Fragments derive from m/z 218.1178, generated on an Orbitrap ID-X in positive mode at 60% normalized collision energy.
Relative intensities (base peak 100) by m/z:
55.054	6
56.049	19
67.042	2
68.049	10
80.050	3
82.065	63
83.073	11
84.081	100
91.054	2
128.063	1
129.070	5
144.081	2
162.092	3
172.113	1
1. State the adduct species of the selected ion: [M+H]+
2. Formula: C13H15NO2
3. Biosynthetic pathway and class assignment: Alkaloids > Lysine alkaloids
4. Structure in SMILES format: O=C1C=C2C=CC3CC2(O1)C1CCCCN31
